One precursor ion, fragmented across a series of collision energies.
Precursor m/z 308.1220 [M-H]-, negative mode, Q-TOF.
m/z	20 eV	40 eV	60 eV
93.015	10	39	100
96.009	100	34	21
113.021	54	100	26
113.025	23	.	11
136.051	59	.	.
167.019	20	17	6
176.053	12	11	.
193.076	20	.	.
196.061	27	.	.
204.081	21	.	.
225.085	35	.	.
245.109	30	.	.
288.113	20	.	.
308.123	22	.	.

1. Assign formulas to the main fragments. 288.113 C15H15FN3O2-; 225.085 C11H11F2N2O-; 167.019 C8H3F2NO-; 136.051 C6H6N3O-; 113.021 C6H3F2-; 93.015 C6H2F-
2. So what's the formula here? C15H17F2N3O2
3. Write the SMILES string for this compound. CCC(NC(=O)NCc1cc(C)no1)c1cc(F)ccc1F
